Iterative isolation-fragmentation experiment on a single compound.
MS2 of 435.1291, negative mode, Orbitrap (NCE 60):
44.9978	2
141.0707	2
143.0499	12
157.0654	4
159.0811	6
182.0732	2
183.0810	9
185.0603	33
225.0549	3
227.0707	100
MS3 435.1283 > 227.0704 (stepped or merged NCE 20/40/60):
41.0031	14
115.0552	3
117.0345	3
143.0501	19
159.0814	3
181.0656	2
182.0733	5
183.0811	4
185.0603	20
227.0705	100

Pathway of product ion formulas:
C21H23O10- -(C7H12O7)-> C14H11O3-
{"adduct": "[M+HCOO]-", "formula": "C20H22O8", "class": "Phenylpropanoids and polyketides > Stilbenes > Stilbene glycosides", "np_class": "Shikimates and Phenylpropanoids > Stilbenoids", "name": "Resveratrol 3-Glucoside", "smiles": "OCC1OC(Oc2cc(O)cc(C=Cc3ccc(O)cc3)c2)C(O)C(O)C1O", "reported_from": "Vitis vinifera, Picea sitchensis, among others"}
